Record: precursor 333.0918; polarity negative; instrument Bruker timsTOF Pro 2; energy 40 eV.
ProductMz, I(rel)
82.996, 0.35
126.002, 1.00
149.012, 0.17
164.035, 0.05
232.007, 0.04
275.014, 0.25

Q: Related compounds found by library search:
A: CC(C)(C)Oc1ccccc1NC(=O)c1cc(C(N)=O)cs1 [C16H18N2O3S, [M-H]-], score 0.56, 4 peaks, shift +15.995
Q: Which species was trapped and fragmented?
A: [M-H]-
Q: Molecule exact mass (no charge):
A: 334.0987
Q: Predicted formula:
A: C16H18N2O4S
Q: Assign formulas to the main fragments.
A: 275.014 C12H7N2O4S-, 126.002 C5H4NOS-, 82.996 C4H3S-
Q: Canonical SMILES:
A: COc1ccc(OC(C)C)c(NC(=O)c2cc(C(N)=O)cs2)c1
Q: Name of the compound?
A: N2-[5-methoxy-2-(propan-2-yloxy)phenyl]thiophene-2,4-dicarboxamide
